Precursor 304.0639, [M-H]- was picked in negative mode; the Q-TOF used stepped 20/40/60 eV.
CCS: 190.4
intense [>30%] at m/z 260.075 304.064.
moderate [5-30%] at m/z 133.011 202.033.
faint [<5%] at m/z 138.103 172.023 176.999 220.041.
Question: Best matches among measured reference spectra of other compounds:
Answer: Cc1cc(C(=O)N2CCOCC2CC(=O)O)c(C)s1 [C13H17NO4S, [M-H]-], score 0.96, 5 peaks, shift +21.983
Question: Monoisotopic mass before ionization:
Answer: 305.0722
Question: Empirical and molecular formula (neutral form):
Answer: C15H15NO4S
Question: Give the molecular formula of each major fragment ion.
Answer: 260.075 C14H14NO2S-, 202.033 C11H8NOS-, 133.011 C8H5S-
Question: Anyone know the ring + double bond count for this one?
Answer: 9
Question: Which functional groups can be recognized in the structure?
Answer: carboxylic acid; amide; benzene ring; morpholine; thiophene
Question: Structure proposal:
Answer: c1(C(=O)N2CCOCC2CC(=O)O)ccc2sccc2c1
Question: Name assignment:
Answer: 2-[4-(1-benzothiophene-5-carbonyl)morpholin-3-yl]acetic acid
